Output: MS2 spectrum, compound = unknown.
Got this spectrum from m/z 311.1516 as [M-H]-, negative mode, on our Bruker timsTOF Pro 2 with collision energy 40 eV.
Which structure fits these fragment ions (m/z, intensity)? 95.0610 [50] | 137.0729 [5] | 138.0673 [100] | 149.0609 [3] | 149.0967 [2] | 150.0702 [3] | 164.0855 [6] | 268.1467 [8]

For [M-H]- the neutral molecule weighs 311.1516 + 1.0073 = 312.1589.
Of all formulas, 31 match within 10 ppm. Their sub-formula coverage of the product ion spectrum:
C17H20N4O2 +0.8 ppm, 100%
C14H21FN4O3 -2.9 ppm, 100%
C15H25N2O3P -4.5 ppm, 100%
C16H25ClN2O2 -5.1 ppm, 100%
C14H24N4O2S -10.0 ppm, 100%
Coverage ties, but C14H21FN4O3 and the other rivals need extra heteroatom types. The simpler C17H20N4O2 is right (+0.8 ppm; RDBE 10).
Interpreting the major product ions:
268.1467 C16H18N3O-, loss of isocyanic acid (CHNO)
138.0673 C6H8N3O-, loss of C11H11NO
137.0729 C7H9N2O-, loss of C10H10N2O
95.0610 C5H7N2-, loss of C12H12N2O2
Substructure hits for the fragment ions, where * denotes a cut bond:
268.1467 *C1(c2ccccc2)CCN(C(=O)c2cc(CC)n[nH]2)C1
138.0673 *N(*)C(=O)c1cc(CC)n[nH]1
95.0610 *c1cc(CC)n[nH]1
Answer: 1-(3-ethyl-1H-pyrazole-5-carbonyl)-3-phenylpyrrolidine-3-carboxamide; C17H20N4O2; c1(C2(C(N)=O)CCN(C(=O)c3cc(CC)n[nH]3)C2)ccccc1
